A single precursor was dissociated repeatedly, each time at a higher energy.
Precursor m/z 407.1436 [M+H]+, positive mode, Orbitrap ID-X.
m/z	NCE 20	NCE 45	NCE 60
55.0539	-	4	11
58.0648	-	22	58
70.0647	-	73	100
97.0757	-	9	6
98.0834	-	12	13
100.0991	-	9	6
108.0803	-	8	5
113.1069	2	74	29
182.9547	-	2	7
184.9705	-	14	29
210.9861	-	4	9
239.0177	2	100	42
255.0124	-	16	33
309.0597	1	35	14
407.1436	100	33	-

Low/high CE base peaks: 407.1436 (C19H28BrN4O+) / 70.0647 (C4H8N+).
FRAGMENTS	309.0597 C14H18BrN2O+; 255.0124 C10H12BrN2O+; 239.0177 C10H12BrN2+; 184.9705 C6H6BrN2+; 113.1069 C6H13N2+; 98.0834 C5H10N2+; 70.0647 C4H8N+; 58.0648 C3H8N+
FORMULA	C19H27BrN4O
SMILES	CN1CCN(CC#CCOC2CCN(c3ccncc3Br)CC2)CC1
